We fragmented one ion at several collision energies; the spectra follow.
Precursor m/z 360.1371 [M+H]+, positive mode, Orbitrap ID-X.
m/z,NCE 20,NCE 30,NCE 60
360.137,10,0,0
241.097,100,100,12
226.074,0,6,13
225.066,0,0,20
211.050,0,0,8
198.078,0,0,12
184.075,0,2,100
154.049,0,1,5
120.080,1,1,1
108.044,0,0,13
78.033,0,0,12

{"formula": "C18H21N3O3S", "smiles": "COc1cccnc1C(=O)Nc1cccc(CN=S2(=O)CCCC2)c1"}
